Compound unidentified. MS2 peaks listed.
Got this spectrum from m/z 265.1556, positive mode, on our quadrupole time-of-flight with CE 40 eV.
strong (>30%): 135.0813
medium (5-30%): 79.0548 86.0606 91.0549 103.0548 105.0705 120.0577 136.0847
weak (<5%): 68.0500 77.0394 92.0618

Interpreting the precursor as [M+H]+ gives M = 265.1556 - 1.0073, i.e. 264.1483 Da.
Accurate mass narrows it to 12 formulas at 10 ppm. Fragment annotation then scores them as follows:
C11H21FN2O4 -0.8 ppm, 18%
C14H20N2O3 +3.5 ppm, 98%
C12H17FN6 -5.9 ppm, 23%
C8H21N6O2P +7.4 ppm, 70%
C7H17FN8O2 +9.4 ppm, 90%
Chosen: C14H20N2O3. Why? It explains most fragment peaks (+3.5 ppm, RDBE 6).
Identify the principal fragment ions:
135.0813 C9H11O+, loss of C5H10N2O2
120.0577 C8H8O+, loss of C6H13N2O2
105.0705 C8H9+, loss of C6H12N2O3
103.0548 C8H7+, loss of C6H14N2O3
86.0606 C4H8NO+, loss of C10H13NO2
Possible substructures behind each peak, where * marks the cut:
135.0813 *Cc1ccc(C)c(OC)c1
120.0577 *c1ccc(C)c(OC)c1
105.0705 *Cc1ccc(C)c(*)c1
103.0548 *Cc1ccc(C)c(*)c1
Here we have 4-hydroxy-N-[(3-methoxy-4-methylphenyl)methyl]pyrrolidine-2-carboxamide, C14H20N2O3, whose SMILES is COc1cc(CNC(=O)C2CC(O)CN2)ccc1C.
